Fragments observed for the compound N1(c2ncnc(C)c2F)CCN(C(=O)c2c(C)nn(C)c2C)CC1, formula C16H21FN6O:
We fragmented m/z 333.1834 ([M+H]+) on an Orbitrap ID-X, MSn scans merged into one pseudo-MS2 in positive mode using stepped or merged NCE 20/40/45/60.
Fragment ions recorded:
mz,intensity,formula
137.0707,100,C7H9N2O+
333.1832,63,C16H22FN6O+
206.1288,24,C11H16N3O+
66.0463,9,
56.0495,7,C3H6N+
65.0385,7,
79.0541,6,
67.0178,5,C4H3O+
53.0386,4,C4H5+
43.0291,4,
42.0339,4,C2H4N+
68.0494,3,C4H6N+
81.0697,3,
41.0386,2,C3H5+
